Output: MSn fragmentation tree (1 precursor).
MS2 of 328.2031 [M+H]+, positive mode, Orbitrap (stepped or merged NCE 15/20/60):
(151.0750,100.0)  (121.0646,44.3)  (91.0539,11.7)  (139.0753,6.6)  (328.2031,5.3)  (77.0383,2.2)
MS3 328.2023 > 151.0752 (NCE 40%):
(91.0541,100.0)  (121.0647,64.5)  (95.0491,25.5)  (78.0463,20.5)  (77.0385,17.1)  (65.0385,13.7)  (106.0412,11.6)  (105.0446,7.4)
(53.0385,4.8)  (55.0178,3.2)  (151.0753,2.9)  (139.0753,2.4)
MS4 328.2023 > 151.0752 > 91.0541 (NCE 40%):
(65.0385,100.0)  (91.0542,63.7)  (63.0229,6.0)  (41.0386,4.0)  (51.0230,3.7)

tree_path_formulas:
C19H26N3O2+ -(C10H15N3)-> C9H11O2+ -(C2H4O2)-> C7H7+
{"formula": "C19H25N3O2", "smiles": "COc1ccc(CN2CCN(Cc3ccncc3)CC2)c(OC)c1"}
